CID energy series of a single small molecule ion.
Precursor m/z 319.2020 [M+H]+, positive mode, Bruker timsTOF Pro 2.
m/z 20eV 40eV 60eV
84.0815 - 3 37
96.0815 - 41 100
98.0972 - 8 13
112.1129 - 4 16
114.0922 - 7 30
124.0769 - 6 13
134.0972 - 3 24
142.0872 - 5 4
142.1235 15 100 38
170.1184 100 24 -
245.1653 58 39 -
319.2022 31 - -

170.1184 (C9H16NO2+) rules the low-energy spectrum, and 96.0815 (C6H10N+) rules the high-energy one.
{"fragments": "245.1653 C15H21N2O+; 170.1184 C9H16NO2+; 142.1235 C8H16NO+; 134.0972 C9H12N+; 124.0769 C7H10NO+; 114.0922 C6H12NO+; 112.1129 C7H14N+; 98.0972 C6H12N+", "formula": "C18H26N2O3", "smiles": "CCOC(=O)C1(C)CCCN1CC(=O)Nc1cc(C)cc(C)c1"}
